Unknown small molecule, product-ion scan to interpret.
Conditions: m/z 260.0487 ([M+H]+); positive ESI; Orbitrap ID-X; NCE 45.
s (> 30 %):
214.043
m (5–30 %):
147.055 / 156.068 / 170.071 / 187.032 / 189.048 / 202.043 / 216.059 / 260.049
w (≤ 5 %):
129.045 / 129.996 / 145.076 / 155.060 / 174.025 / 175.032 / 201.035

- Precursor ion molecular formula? C12H10N3O2S+
- Looking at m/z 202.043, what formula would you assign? C10H8N3S+
- Neutral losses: CO2 (carbon dioxide) to 216.059; CH2O2 (formic acid (or H2O + CO)) to 214.043
- Provide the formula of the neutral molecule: C12H9N3O2S
- Please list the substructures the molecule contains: benzene ring; imidazole; thiazole
- Compound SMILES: c12ccccc1[n+](CC(=O)[O-])c(-c1cscn1)[nH]2
